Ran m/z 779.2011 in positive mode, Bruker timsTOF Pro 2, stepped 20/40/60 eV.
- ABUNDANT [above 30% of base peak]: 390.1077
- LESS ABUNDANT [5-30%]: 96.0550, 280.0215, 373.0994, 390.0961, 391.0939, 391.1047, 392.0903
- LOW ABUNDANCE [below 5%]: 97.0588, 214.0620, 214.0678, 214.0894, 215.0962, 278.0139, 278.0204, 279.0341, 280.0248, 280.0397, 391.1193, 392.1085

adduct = [2M+H]+
neutral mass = 389.0958
formula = C17H16FN5O3S
smiles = N(Cc1ncnn1C)C(=O)c1ccc(S(=O)(=O)Nc2ccccc2F)cc1
